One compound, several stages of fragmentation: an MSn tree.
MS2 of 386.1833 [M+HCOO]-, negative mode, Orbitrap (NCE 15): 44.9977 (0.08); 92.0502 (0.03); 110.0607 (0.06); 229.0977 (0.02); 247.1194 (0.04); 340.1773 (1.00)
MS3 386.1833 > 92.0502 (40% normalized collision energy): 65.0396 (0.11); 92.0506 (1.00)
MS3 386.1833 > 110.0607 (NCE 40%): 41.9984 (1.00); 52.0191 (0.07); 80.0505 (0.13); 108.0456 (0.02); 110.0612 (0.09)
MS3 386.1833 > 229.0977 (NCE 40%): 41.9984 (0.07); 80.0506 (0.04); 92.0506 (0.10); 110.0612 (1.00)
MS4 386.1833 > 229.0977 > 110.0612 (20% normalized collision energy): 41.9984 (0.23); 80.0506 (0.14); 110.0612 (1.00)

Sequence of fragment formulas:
C19H24N5O4- -(C13H18N4O4)-> C6H6N-
C19H24N5O4- -(C13H16N4O3)-> C6H8NO-
C19H24N5O4- -(C6H11N3O2)-> C13H13N2O2- -(C7H5NO)-> C6H8NO-
Formula	C18H23N5O2
Smiles	CN(C(=O)C1CCCN(C(=O)Nc2ccccc2)C1)c1cnn(C)c1
